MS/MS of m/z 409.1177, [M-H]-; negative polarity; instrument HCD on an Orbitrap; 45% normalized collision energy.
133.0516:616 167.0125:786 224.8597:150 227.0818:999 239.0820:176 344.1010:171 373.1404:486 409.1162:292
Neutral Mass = 410.1258
Formula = C20H19ClN6O2
Neutral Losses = ClH (hydrogen chloride) to 373.1404
Smiles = COC(=O)c1ccc2nc(C3CCN(c4ncnc5[nH]cc(Cl)c45)CC3)[nH]c2c1
